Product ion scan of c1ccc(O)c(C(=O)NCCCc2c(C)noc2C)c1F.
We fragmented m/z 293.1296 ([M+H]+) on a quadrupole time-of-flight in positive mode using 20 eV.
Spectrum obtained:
high [>30%]: 155.119 [C8H15N2O+] 293.131 [C15H18FN2O3+]
mid [5-30%]: 139.020 [C7H4FO2+] 181.098
low [<5%]: 138.092
Collision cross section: 159.4
